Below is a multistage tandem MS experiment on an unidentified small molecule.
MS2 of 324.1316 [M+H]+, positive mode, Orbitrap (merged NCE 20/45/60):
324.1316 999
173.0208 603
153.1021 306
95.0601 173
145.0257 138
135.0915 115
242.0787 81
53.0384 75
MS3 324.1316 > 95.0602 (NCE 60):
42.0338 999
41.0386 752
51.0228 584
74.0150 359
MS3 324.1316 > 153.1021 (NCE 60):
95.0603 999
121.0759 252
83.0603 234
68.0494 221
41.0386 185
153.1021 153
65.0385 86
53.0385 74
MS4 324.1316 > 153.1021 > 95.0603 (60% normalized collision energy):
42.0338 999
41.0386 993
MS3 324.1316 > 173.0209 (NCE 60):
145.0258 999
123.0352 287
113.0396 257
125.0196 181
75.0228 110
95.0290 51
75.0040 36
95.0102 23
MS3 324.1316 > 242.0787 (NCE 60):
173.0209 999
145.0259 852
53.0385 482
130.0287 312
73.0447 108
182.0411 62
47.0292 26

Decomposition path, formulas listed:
C16H17F3N3O+ -(C11H10F3NO)-> C5H7N2+
C16H17F3N3O+ -(C8H13N3)-> C8H4F3O+
C16H17F3N3O+ -(C4H6N2)-> C12H11F3NO+
Formula	C16H16F3N3O
Smiles	Cc1cnn(CC2CN(C(=O)c3ccccc3C(F)(F)F)C2)c1
